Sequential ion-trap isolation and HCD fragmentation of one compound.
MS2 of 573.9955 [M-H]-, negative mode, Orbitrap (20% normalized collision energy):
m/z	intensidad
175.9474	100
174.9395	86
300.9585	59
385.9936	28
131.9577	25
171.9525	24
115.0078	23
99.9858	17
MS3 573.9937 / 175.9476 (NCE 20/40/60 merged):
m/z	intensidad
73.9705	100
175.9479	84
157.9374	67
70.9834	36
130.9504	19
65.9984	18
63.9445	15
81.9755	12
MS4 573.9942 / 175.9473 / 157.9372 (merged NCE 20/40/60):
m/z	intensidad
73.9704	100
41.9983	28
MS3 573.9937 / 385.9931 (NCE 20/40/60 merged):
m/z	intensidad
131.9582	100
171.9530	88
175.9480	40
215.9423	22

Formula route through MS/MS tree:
C17H16N7O8S4-, minus C13H14N6O5S2 gives C4H2NO3S2-, minus H2O gives C4NO2S2-
Question: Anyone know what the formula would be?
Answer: C17H17N7O8S4
Question: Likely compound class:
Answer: Lactams / Beta lactams
Question: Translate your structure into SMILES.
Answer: COC1(NC(=O)C2SC(=C(C(N)=O)C(=O)O)S2)C(=O)N2C(C(=O)O)=C(CSc3nnnn3C)CSC21
Question: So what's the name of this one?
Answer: cefotetan
